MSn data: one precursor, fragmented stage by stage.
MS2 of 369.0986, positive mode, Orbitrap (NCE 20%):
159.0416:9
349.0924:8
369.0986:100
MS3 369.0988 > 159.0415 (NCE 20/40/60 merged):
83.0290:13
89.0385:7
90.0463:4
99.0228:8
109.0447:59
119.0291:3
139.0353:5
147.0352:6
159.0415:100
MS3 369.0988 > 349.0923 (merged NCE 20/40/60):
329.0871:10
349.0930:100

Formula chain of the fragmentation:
C16H16F3N4OS+ -(C8H10N4OS)-> C8H6F3+
C16H16F3N4OS+ -(FH)-> C16H15F2N4OS+
- What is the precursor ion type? [M+H]+
- Molecular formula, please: C16H15F3N4OS
- Elucidated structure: CCCc1cc(=O)nc2[nH]nc(SCc3cccc(C(F)(F)F)c3)n12
